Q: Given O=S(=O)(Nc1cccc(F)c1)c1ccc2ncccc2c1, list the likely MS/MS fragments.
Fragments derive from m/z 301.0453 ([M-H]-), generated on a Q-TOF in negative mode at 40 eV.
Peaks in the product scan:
above 30% of base peak: m/z 237.0833 / 235.0679 / 110.0405 [C6H5FN-] / 109.0328
5-30%: m/z 301.0441 [C15H10FN2O2S-] / 217.0771 / 144.0454 / 89.0263 [C6H3N-]
